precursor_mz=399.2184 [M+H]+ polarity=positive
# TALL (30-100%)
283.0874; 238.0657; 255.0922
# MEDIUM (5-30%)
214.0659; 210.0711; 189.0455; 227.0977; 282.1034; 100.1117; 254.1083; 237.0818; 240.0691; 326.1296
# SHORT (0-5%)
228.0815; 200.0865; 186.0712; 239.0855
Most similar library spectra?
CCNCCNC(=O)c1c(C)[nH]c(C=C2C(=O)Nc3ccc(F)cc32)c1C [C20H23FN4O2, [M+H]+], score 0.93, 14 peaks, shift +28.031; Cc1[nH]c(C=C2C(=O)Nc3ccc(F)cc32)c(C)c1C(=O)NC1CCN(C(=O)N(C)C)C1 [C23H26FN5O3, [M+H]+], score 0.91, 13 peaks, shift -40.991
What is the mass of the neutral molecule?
398.2118
Deduce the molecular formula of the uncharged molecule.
C22H27FN4O2
Assigned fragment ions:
283.0874 C16H12FN2O2+; 238.0657 C15H9FNO+; 210.0711 C14H9FN+
Notes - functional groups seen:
amide, lactam, tertiary amine, benzene ring, aryl fluoride
Compound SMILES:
CCN(CC)CCNC(=O)c1c(C)[nH]c(C=C2C(=O)Nc3ccc(F)cc32)c1C
What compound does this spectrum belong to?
Sunitinib
Which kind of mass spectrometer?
Orbitrap ID-X
CE:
NCE 60
